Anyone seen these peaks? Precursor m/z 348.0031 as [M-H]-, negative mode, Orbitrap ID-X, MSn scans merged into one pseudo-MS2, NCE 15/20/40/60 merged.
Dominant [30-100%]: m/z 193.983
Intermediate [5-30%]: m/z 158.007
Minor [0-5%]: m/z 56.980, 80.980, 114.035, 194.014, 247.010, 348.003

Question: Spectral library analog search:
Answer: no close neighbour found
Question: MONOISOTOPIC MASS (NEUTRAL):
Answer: 349.0110
Question: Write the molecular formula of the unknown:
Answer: C15H12ClN3OS2
Question: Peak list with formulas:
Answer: 193.983 C9H5ClNS-; 158.007 C9H4NS-
Question: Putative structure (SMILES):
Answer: CC(=O)Nc1nc(CSc2ccnc3cc(Cl)ccc23)cs1
Question: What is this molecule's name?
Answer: N-(4-{[(7-chloroquinolin-4-yl)sulfanyl]methyl}-1,3-thiazol-2-yl)acetamide
